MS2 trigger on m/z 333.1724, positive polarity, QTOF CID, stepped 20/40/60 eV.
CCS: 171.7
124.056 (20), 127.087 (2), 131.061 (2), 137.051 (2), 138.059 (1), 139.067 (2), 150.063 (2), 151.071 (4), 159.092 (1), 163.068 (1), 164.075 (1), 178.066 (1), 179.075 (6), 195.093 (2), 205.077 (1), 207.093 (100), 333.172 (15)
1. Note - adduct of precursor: [M+H]+
2. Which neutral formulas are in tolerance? C17H21FN4O2 (+0.8 ppm), C12H24F4N4S (-2.0 ppm), C13H17FN10 (+8.9 ppm); 40 CHNOPSFCl formulas within 10 ppm
3. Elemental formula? C17H21FN4O2
4. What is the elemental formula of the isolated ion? C17H22FN4O2+
5. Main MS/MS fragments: 207.093 C11H12FN2O+, 179.075 C8H8FN4+, 124.056 C7H7FN+
6. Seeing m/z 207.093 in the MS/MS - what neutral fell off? C6H10N2O
7. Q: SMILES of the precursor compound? CC(C)(C)c1noc(CNc2cc(N3CCCC3=O)ccc2F)n1
